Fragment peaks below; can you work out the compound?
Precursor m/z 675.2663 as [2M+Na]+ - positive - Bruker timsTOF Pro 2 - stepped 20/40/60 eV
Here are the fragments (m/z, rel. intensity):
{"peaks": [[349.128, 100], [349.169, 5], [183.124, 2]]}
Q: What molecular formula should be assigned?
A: C17H18N4O3
Q: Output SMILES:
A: COCc1ccccc1C(=O)NCCn1nc2ccccn2c1=O
Q: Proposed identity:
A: 2-(methoxymethyl)-N-(2-{3-oxo-2H,3H-[1,2,4]triazolo[4,3-a]pyridin-2-yl}ethyl)benzamide
